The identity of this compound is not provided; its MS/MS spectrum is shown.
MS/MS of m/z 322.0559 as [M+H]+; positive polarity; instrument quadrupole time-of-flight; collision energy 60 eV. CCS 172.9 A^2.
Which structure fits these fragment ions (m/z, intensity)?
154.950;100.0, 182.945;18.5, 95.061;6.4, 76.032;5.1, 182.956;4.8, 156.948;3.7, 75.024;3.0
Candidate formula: C14H16BrN3O
Propose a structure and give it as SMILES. Cn1cc(CCCNC(=O)c2cccc(Br)c2)cn1
Library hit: 3-bromo-N-[3-(1-methyl-1H-pyrazol-4-yl)propyl]benzamide
